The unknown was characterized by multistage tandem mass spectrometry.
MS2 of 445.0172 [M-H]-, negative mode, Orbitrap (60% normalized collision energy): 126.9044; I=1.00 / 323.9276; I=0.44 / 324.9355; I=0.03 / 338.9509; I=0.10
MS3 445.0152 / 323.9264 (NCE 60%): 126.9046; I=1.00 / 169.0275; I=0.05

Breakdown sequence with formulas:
C18H14IN4O2-, minus C8H11N gives C10H3IN3O2-
FORMULA	C18H15IN4O2
SMILES	COc1cc2c(cc1I)ncc1[nH]c(=O)n(C(C)c3ccccn3)c12
